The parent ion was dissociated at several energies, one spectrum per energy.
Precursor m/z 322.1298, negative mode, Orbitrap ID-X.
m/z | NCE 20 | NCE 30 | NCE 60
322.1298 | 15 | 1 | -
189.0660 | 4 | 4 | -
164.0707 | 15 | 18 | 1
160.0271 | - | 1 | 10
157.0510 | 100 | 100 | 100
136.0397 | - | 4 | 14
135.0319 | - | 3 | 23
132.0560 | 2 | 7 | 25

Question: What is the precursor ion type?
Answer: [M-H]-
Question: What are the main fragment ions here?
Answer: 157.0510 C8H5N4-; 132.0560 C7H6N3-
Question: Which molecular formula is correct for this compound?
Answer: C17H17N5O2
Question: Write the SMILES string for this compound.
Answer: CCOc1cc(C2N=C(N)Nc3nc4ccccc4n32)ccc1O
